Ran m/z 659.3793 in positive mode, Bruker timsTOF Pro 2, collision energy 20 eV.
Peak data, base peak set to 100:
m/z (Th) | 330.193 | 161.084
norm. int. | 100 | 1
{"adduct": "[2M+H]+", "precursor_ion": "C34H47N10O4+", "fragments": "330.193 C17H24N5O2+", "formula": "C17H23N5O2", "groups": "amide, benzene ring", "smiles": "CC(C(=O)NCC(=O)Nc1ccc(-n2cncn2)cc1)C(C)(C)C", "name": "2,3,3-trimethyl-N-({[4-(1H-1,2,4-triazol-1-yl)phenyl]carbamoyl}methyl)butanamide"}
